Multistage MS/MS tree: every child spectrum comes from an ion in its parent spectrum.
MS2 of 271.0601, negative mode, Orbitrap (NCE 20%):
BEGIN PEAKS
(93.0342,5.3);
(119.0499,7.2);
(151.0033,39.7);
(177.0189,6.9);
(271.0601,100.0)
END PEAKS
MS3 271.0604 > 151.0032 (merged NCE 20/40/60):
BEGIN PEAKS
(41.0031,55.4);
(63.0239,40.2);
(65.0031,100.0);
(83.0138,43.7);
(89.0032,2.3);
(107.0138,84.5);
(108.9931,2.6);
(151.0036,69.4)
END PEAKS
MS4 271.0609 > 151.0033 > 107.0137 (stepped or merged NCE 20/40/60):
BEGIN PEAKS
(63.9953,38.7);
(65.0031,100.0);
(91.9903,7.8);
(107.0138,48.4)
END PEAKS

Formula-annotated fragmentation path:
C15H11O5- -(C8H8O)-> C7H3O4- -(CO2)-> C6H3O2-
1. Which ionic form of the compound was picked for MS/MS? [M-H]-
2. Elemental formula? C15H12O5
3. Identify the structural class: Flavans
4. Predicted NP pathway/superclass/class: Shikimates and Phenylpropanoids / Flavonoids / Flavanones
5. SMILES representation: O=C1CC(c2ccc(O)cc2)Oc2cc(O)cc(O)c21
6. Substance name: naringenin
